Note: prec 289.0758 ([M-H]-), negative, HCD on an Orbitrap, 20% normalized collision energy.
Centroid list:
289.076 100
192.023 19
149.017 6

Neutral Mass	290.0837
Formula	C13H14N4O2S
Groups	amide, pyrrolidine, thiophene, pyrazole
Smiles	c1ccsc1-c1cc(C(=O)N2CCC(C(N)=O)C2)n[nH]1
